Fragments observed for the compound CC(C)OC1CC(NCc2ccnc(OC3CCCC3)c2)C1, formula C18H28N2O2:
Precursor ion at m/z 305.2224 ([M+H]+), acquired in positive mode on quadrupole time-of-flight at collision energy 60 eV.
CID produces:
80.050:100[C5H6N+] 108.045:63[C6H6NO+] 96.045:55[C5H6NO+] 78.034:24[C5H4N+] 82.066:19[C5H8N+] 79.054:12[C6H7+] 92.050:11[C6H6N+] 97.042:11 107.059:10[C6H7N2+] 67.055:9[C5H7+] 71.051:8[C4H7O+] 105.071:8
